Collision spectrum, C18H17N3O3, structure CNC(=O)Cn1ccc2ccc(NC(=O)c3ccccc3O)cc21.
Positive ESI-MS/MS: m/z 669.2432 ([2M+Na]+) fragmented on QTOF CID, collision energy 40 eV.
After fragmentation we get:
mass_to_charge: [346.117,226.095,294.114,204.113]
intensity: [100.0,28.2,7.1,3.8]
ann: ["C18H17N3NaO3+","C11H13N3NaO+",null,"C11H14N3O+"]
